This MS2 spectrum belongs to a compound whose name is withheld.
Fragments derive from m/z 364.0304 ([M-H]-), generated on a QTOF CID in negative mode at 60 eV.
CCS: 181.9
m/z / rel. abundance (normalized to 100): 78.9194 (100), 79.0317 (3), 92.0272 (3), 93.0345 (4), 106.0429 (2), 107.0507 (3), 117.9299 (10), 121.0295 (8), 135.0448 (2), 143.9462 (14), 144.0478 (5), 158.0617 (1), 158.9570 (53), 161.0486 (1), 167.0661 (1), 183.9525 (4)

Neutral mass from [M-H]-: 364.0304 + 1.0073 = 365.0377 Da.
Allowing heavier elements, C15H16BrN3O3 fits at +0.5 ppm (RDBE 9).
Identify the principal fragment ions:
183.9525 C5H3BrN3-, loss of C10H12O3
158.9570 C4H4BrN2-, loss of C11H11NO3
144.0478 C9H6NO-, loss of C6H9BrN2O2
143.9462 C4H3BrN-, loss of C11H12N2O3
121.0295 C7H5O2-, loss of C8H10BrN3O
107.0507 C7H7O-, loss of C8H8BrN3O2
93.0345 C6H5O-, loss of C9H10BrN3O2
92.0272 C4H2N3-, loss of C11H13BrO3
78.9194 Br-, loss of C15H15N3O3; bromide
Spectrum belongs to 3-[4-(4-bromo-3-methyl-1H-pyrazole-5-carbonyl)morpholin-2-yl]phenol (C15H16BrN3O3); structure given as Cc1n[nH]c(C(=O)N2CCOC(c3cccc(O)c3)C2)c1Br.
